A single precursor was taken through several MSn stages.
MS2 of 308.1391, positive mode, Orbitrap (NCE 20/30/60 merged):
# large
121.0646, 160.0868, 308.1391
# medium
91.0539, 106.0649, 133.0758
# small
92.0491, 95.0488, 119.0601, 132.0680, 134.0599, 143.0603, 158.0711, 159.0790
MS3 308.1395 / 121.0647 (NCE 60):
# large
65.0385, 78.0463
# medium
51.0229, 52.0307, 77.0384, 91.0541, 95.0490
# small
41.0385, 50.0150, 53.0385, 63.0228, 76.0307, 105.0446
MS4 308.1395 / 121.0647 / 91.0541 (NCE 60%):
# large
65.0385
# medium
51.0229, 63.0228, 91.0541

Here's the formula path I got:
C18H18N3O2+, minus C10H9N3O gives C8H9O+, minus CH2O gives C7H7+
Q: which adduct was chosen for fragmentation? [M+H]+
Candidate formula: C18H17N3O2
Can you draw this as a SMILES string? COc1cccc(CC(=O)Nc2ccc(-c3ccn[nH]3)cc2)c1
